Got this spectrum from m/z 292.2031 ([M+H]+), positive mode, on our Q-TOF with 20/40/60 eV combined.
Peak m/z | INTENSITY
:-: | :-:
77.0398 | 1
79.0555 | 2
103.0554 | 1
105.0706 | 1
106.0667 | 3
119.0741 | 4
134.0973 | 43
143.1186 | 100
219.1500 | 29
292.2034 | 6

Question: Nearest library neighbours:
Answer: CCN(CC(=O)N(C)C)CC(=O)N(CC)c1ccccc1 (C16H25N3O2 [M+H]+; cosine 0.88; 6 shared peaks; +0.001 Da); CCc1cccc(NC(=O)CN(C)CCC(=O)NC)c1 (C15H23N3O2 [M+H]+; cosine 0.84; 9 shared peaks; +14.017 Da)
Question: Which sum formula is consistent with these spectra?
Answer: C16H25N3O2
Question: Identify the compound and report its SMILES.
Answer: CCNC(=O)CN(CC)CC(=O)Nc1cccc(CC)c1
